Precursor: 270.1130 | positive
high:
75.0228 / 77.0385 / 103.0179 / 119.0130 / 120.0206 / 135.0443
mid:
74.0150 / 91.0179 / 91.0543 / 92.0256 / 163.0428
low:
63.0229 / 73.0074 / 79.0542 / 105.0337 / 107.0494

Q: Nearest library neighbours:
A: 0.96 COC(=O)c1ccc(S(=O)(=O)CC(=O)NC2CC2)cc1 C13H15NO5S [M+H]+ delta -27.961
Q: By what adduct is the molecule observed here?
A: [M+H]+
Q: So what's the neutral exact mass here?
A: 269.1052
Q: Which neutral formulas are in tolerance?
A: C10H21Cl2N3O (-1.7 ppm), C16H15NO3 (+2.0 ppm), C14H17F2NS (+2.8 ppm), C10H17F2NO5 (-6.5 ppm), C7H20N5O2PS (-6.7 ppm); 21 CHNOPSFCl formulas within 10 ppm
Q: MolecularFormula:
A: C16H15NO3
Q: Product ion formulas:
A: 135.0443 C8H7O2+, 120.0206 C7H4O2+, 119.0130 C7H3O2+, 103.0179 C7H3O+, 92.0256 C6H4O+, 77.0385 C6H5+, 75.0228 C6H3+, 74.0150 C6H2+
Q: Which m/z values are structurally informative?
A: 105.0337 = benzoyl; 77.0385 = phenyl
Q: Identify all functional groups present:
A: ester; amide; methoxy; benzene ring
Q: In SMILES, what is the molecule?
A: N(C(=O)c1ccc(C(=O)OC)cc1)c1ccccc1C
Q: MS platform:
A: Bruker timsTOF Pro 2
Q: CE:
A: 60 eV
Q: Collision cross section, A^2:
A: 163.9
